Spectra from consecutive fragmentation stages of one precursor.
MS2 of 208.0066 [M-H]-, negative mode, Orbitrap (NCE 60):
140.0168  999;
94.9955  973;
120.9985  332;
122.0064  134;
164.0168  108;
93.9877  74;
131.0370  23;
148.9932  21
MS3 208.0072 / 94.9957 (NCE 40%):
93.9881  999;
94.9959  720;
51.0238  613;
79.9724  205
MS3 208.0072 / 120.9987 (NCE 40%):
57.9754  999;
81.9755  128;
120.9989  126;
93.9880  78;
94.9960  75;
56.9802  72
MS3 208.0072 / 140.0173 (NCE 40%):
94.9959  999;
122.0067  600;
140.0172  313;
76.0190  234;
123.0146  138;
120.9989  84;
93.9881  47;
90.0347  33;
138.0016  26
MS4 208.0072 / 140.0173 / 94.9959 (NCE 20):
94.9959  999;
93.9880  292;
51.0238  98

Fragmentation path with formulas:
C9H6NO3S-, minus C3H3O3 gives C6H3NS-
C9H6NO3S-, minus C3O2 gives C6H6NOS-, minus CH3NO gives C5H3S-
1. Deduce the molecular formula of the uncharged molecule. C9H7NO3S
2. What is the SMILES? O=C1CSc2ccc(C(=O)O)cc2N1
